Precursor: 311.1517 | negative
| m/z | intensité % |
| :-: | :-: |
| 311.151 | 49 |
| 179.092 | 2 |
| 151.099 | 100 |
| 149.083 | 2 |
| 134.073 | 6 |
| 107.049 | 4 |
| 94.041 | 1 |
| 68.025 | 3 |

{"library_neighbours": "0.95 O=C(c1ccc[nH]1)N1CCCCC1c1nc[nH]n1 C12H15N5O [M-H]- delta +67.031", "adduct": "[M-H]-", "formula": "C17H20N4O2", "groups": "amide, benzene ring, piperidine", "smiles": "O=C(C1OCCc2ccccc21)N1CCCCC1c1nc[nH]n1", "name": "1-(3,4-dihydro-1H-2-benzopyran-1-carbonyl)-2-(1H-1,2,4-triazol-3-yl)piperidine", "instrument": "Bruker timsTOF Pro 2", "collision_energy": "stepped 20/40/60 eV", "ccs": "175.8"}
